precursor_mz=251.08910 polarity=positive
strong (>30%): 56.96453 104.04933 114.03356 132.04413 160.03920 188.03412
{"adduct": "[M+Na]+", "candidate_formulas": "C11H16O5 (+0.5 ppm), C9H18F2O2S (+1.4 ppm), C12H20S2 (-3.3 ppm), C6H17ClN4O3 (+4.2 ppm), C8H17FO6 (-4.5 ppm); 6 CHNOPSFCl formulas within 5 ppm", "formula": "C11H16O5", "instrument": "Orbitrap ID-X", "collision_energy": "60% (normalized)"}
